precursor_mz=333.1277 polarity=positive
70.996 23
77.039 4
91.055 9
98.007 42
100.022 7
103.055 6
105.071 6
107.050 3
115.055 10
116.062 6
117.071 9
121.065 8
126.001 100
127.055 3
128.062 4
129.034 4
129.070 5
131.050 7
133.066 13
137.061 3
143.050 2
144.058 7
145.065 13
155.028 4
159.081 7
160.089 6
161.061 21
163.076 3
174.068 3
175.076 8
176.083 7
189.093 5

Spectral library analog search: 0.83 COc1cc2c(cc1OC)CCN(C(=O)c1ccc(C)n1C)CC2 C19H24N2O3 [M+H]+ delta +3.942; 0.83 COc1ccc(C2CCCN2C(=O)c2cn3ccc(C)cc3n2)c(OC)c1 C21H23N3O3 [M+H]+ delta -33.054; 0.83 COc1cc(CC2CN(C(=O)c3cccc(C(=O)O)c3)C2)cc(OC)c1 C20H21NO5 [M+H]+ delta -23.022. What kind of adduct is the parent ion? [M+H]+. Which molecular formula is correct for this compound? C17H20N2O3S. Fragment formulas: 161.061 C10H9O2+; 145.065 C10H9O+; 133.066 C9H9O+; 126.001 C5H4NOS+; 117.071 C9H9+; 115.055 C9H7+; 98.007 C4H4NS+; 91.055 C7H7+. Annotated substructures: amide, methoxy, benzene ring, thiazole. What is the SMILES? COc1cc(CC2CN(C(=O)c3scnc3C)C2)cc(OC)c1. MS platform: Bruker timsTOF Pro 2. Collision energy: 60 eV. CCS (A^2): 173.8.
